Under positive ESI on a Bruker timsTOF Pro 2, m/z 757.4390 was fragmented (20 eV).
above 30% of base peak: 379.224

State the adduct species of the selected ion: [2M+H]+
Deduce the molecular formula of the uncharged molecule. C21H26N6O
Fragment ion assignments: 379.224 C21H27N6O+
Number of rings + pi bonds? 12
